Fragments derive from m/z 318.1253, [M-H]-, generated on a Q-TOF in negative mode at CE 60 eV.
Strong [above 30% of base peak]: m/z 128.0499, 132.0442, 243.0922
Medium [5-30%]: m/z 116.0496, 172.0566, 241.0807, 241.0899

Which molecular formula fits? C19H17N3O2
Which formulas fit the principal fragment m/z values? 243.0922 C17H11N2-, 132.0442 C8H6NO-, 128.0499 C9H6N-, 116.0496 C8H6N-
Best-matching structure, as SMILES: CNC(=O)c1cccc(NC(=O)c2ccc3ncccc3c2)c1C
